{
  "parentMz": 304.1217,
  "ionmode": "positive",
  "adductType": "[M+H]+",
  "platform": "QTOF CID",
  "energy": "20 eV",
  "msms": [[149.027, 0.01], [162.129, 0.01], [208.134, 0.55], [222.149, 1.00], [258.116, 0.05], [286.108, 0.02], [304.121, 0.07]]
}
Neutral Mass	303.1140
Precursor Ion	C13H22NO5S+
Fragments	258.116 C12H20NO3S+
Neutral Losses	CH2O2 (formic acid (or H2O + CO)) to 258.116
Formula	C13H21NO5S
Rdbe	4
Groups	carboxylic acid; methoxy; sulfonamide; pyrrolidine
Smiles	COCC1(S(=O)(=O)N2CCC3(C(=O)O)CCCC23)CC1
Name	rac-(3aR,6aS)-1-{[1-(methoxymethyl)cyclopropyl]sulfonyl}-octahydrocyclopenta[b]pyrrole-3a-carboxylic acid
